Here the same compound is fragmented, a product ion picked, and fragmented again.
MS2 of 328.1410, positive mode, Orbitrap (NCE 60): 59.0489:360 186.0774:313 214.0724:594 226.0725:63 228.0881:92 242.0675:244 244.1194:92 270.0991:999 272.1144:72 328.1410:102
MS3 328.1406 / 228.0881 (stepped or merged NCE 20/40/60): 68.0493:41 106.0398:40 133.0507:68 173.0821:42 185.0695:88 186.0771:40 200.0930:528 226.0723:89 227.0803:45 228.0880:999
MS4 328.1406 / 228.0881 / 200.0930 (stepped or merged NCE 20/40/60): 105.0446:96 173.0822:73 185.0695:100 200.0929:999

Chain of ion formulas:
C16H18N5O3+, minus C5H8O2 gives C11H10N5O+, minus CO gives C10H10N5+
What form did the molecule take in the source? [M+H]+. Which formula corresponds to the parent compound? C16H17N5O3. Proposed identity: N-(2,3-dihydro-1,4-benzodioxin-6-yl)-9-(2-methoxyethyl)-9H-purin-6-amine. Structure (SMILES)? COCCn1cnc2c(Nc3ccc4c(c3)OCCO4)ncnc21.
